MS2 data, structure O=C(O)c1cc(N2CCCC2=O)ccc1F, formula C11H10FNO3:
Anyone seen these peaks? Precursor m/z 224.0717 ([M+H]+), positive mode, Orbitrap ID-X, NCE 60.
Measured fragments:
30-100%: m/z 83.0289 / 122.0398 / 150.0347 / 178.0661
5-30%: m/z 41.0385 / 103.0539 / 109.0445 / 123.0476 / 130.0649 / 133.0445 / 135.0476 / 150.0711
